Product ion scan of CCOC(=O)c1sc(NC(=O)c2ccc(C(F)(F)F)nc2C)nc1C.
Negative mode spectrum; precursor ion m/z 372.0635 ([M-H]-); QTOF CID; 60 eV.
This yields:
68.9969:3[CF3-] 111.0026:20[C4H3N2S-] 138.9978:7 160.0383:47[C7H5F3N-] 185.0339:53[C8H4F3N2-] 210.0275:2 217.0051:2 228.0402:100
CCS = 187.4
